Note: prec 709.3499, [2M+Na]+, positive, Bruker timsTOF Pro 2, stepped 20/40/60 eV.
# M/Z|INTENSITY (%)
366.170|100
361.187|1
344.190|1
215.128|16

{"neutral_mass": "343.1808", "formula": "C18H22FN5O", "smiles": "CN(C(=O)NCc1cccc(F)c1)C1CCCN(c2cccnn2)C1", "name": "1-[(3-fluorophenyl)methyl]-3-methyl-3-[1-(pyridazin-3-yl)piperidin-3-yl]urea"}
